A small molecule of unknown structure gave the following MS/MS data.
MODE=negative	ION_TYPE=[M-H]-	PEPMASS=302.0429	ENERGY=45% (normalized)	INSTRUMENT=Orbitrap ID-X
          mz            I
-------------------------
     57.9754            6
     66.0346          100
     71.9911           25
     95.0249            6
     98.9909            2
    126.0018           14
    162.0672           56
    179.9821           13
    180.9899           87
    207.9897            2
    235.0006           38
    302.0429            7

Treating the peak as [M-H]- leaves a neutral of 302.0429 + 1.0073 = 303.0502 Da.
Got 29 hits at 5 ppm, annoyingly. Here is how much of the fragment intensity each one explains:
C10H10FN3O7 -0.3 ppm, 86%
C8H12F3N3O4S +0.4 ppm, 84%
C14H13N3OS2 +0.6 ppm, 100%
C13H15ClFNO2S +1.9 ppm, 82%
C11H14FN3O2S2 -3.2 ppm, 100%
Parsimony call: C14H13N3OS2 (+0.6 ppm, RDBE 10) beats C11H14FN3O2S2, which covers the fragments equally but needs more heteroatom kinds.
Peak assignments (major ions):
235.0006 C10H7N2OS2-, loss of C4H5N
180.9899 C7H5N2S2-, loss of C7H7NO
179.9821 C7H4N2S2-, loss of C7H8NO
126.0018 C5H4NOS-, loss of C9H8N2S
66.0346 C4H4N-, loss of C10H8N2OS2
Portions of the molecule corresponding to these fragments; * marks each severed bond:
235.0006 *CCC(=O)Nc1nc(-c2cccs2)cs1
180.9899 *Nc1nc(-c2cccs2)cs1
179.9821 *Nc1nc(-c2cccs2)cs1
66.0346 *n1cccc1
Identified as O=C(CCn1cccc1)Nc1nc(-c2cccs2)cs1 (molecular formula C14H13N3OS2).
